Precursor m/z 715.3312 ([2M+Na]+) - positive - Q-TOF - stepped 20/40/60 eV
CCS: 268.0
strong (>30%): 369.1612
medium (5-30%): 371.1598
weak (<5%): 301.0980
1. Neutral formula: C19H26N2O2S
2. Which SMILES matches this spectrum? Cc1ccc(SC2CCCC2)c(C(=O)NCC(=O)N2CCCC2)c1
